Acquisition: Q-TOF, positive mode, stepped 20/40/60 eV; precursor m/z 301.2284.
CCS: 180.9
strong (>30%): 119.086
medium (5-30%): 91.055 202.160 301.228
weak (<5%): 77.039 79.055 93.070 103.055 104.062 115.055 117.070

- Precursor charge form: [M+H]+
- Which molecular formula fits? C19H28N2O
- Elemental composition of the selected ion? C19H29N2O+
- Structure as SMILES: Cc1cccc(CNC2(C(=O)NCC3CC3)CCCC2)c1C
